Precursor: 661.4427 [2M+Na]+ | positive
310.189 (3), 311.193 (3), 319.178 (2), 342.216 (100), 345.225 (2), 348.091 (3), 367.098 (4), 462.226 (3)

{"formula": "C18H29N3O2", "fragments": "342.216 C18H29N3NaO2+", "groups": "methoxy; urea; pyrrolidine", "smiles": "COC1(CNC(=O)N2CCCC2c2cccn2C)CCCCC1", "instrument": "Bruker timsTOF Pro 2", "collision_energy": "60 eV", "ccs": "255.4"}
